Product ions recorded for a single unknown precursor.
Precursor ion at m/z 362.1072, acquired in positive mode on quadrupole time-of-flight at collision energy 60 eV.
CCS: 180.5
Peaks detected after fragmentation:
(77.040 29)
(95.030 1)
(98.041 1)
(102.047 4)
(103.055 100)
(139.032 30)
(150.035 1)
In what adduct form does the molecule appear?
[M+H]+
What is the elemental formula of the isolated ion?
C18H18ClFN3O2+
Annotate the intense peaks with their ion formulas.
103.055 C8H7+
The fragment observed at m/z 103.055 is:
C8H7+
Loss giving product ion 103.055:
C10H11ClFN3O2
Elemental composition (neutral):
C18H17ClFN3O2
Which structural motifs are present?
secondary amine; benzene ring; aryl fluoride; aryl chloride
What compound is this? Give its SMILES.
N(Cc1nc(COc2ccc(F)cc2)no1)C(C)c1ccccc1Cl
